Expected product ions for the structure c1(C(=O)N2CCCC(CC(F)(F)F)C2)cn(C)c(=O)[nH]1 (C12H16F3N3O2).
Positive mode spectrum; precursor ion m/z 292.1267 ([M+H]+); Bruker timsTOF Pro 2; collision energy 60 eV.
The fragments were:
strong (>30%): 125.0351 [C5H5N2O2+] 69.0447 [C3H5N2+]
medium (5-30%): 97.0402 168.1001 [C7H13F3N+]
weak (<5%): 68.0129 [C3H2NO+]
